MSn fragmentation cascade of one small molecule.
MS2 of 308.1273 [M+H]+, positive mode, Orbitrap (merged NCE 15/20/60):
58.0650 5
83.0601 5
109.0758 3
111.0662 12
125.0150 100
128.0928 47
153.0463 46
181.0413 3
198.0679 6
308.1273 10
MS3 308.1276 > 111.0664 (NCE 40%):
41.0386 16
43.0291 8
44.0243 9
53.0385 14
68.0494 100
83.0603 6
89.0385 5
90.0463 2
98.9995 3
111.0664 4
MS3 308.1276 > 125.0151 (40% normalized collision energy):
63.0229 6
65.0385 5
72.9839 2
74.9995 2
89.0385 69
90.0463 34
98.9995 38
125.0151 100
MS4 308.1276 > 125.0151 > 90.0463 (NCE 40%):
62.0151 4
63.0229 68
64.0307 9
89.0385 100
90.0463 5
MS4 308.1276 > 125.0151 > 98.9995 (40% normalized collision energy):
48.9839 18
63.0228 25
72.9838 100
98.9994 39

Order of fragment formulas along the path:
C14H19ClN5O+ -(C10H12ClNO)-> C4H7N4+
C14H19ClN5O+ -(C7H13N5O)-> C7H6Cl+ -(Cl)-> C7H6+
C14H19ClN5O+ -(C7H13N5O)-> C7H6Cl+ -(C2H2)-> C5H4Cl+
FORMULA: C14H18ClN5O
SMILES: CC(Cc1ccccc1Cl)C(=O)NC(C)(C)c1nn[nH]n1
